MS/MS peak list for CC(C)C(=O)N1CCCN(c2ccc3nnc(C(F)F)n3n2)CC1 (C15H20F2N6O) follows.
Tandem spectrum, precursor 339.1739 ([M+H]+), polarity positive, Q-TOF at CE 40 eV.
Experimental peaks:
low	99.093,114.092,186.059,123.037,186.083
mid	226.091,198.059,224.075,171.049,154.123,84.082,319.169,229.120,249.127,151.043,150.104,202.109
high	339.175,269.133,212.075
CCS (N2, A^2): 170.8
